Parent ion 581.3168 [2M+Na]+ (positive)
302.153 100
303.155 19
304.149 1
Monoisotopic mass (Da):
279.1635
Top-ranked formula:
C16H22FNO2
What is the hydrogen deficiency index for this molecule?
6
Which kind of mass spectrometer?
Bruker timsTOF Pro 2
Which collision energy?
20/40/60 eV combined
CCS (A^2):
232.0
